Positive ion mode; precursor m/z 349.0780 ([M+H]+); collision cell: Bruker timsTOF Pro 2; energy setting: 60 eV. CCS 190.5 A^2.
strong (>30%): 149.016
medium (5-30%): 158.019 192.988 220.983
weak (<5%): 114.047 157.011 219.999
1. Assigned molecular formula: C17H17ClN2O2S
2. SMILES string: CN1CC(NC(=O)c2csc(-c3ccc(Cl)cc3)c2)CCC1=O
